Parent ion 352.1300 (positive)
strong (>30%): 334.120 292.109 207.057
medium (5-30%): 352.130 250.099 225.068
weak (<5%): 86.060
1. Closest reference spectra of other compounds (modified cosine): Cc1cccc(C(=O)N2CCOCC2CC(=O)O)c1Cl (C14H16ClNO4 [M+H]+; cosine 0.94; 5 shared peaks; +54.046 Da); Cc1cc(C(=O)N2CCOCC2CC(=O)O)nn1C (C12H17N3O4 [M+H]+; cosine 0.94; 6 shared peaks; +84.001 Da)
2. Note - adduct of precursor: [M+H]+
3. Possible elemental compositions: C16H18FN3O5 (-0.9 ppm), C11H18F5N3O4 (+2.8 ppm), C13H25ClF3NO2S (-5.5 ppm), C10H20F3N3O7 (-7.4 ppm), C14H15F2N7O2 (-8.0 ppm); 78 CHNOPSFCl formulas within 10 ppm
4. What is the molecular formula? C16H18FN3O5
5. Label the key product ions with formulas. 334.120 C16H17FN3O4+, 292.109 C14H15FN3O3+, 250.099 C12H13FN3O2+, 225.068 C10H10FN2O3+, 207.057 C10H8FN2O2+
6. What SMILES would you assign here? O=C(O)CC1COCCN1C(=O)c1cc(N2CCNC2=O)ccc1F
7. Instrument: Bruker timsTOF Pro 2
8. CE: 20 eV
9. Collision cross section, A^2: 175.2
